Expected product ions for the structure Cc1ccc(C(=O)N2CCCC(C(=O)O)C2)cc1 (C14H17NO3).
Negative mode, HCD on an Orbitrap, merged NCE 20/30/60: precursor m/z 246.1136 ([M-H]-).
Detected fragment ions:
30-100%: 202.1232 [C13H16NO-] 246.1131 [C14H16NO3-]
5-30%: 134.0609 [C8H8NO-] 41.9981 [CNO-]
0-5%: 91.0550 [C7H7-]
